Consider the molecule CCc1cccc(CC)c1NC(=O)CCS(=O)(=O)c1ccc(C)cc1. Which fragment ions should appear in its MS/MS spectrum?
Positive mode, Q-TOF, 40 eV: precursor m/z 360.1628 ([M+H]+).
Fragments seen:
> 30 % | 139.0219 [C7H7OS+]
5–30 % | 111.0268 [C6H7S+], 150.1283 [C10H16N+], 176.1074 [C11H14NO+], 186.1283 [C13H16N+], 204.1389 [C13H18NO+]
≤ 5 % | 148.1126 [C10H14N+]
